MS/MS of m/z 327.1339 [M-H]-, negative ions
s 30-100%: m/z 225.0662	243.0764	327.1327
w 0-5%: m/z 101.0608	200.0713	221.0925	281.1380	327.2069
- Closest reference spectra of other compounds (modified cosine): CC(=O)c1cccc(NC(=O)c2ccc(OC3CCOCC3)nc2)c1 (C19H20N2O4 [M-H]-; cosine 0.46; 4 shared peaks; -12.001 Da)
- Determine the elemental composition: C18H20N2O4
- Best-matching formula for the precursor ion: C18H19N2O4-
- Molecule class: Organoheterocyclic compounds > Pyridines and derivatives > Pyridinecarboxylic acids and derivatives
- Identify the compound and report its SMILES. c1ccccc1C(O)c1cc(=O)c(C(N)=O)cn1C(=O)CC(C)C
- MS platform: Orbitrap ID-X
- Which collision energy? 20% (normalized)
